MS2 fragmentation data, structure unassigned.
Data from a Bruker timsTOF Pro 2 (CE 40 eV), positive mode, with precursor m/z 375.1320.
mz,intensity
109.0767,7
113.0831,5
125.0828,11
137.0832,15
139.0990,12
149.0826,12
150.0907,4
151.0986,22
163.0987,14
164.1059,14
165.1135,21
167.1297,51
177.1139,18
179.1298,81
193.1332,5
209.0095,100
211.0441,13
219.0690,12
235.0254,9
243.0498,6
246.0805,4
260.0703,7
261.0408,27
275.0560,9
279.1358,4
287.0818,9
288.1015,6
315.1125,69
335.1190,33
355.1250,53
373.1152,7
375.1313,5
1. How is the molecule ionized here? [M+H]+
2. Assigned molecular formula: C15H18ClF3N6
3. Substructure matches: aniline nitrogen; pyridine; piperidine; trifluoromethyl; aryl chloride
4. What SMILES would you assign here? FC(F)(F)c1cnc(N2CCC(c3nc(N(C)C)n[nH]3)CC2)c(Cl)c1
5. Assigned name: 5-{1-[3-chloro-5-(trifluoromethyl)pyridin-2-yl]piperidin-4-yl}-N,N-dimethyl-1H-1,2,4-triazol-3-amine
